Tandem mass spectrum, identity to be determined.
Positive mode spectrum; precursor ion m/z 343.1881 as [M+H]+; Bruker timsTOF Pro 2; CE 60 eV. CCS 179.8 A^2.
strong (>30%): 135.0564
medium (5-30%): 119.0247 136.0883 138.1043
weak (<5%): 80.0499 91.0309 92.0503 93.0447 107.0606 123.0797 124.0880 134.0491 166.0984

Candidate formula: C17H22N6O2
Structure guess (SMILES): CN(C)c1nccc(C2CN(C(=O)Nc3ccc(C)nc3)CCO2)n1
What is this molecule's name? 2-[2-(dimethylamino)pyrimidin-4-yl]-N-(6-methylpyridin-3-yl)morpholine-4-carboxamide
